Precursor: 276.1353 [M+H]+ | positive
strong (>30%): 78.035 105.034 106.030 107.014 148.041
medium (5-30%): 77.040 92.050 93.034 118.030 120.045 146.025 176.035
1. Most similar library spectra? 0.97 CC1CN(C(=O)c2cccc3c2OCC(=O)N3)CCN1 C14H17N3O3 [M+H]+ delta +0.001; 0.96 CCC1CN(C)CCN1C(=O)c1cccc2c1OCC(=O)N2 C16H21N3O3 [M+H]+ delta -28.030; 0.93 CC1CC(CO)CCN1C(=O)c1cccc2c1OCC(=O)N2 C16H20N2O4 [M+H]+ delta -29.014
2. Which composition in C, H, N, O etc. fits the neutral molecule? C14H17N3O3
3. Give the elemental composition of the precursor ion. C14H18N3O3+
4. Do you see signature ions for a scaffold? 105.034 = benzoyl, 77.040 = phenyl
5. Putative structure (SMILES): CC1CNCCN1C(=O)c1cccc2c1OCC(=O)N2
6. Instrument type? Bruker timsTOF Pro 2
7. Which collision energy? 60 eV
8. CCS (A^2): 164.8
